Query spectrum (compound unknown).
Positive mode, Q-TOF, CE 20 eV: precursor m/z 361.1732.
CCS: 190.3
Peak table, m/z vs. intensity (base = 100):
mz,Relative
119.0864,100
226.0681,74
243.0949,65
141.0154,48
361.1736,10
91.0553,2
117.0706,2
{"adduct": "[M+H]+", "formula": "C20H22F2N2O2", "smiles": "c1(C(=O)NCCCC(=O)NC(C)c2ccccc2C)ccc(F)cc1F"}
